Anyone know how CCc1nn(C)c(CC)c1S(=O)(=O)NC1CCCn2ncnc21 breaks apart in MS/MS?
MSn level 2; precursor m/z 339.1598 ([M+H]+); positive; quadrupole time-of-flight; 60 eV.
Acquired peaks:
- large [30-100%]: 122.072, 109.077, 122.084, 107.061, 121.076
- medium [5-30%]: 70.065, 137.108, 80.050, 83.061, 155.064, 82.066, 111.092
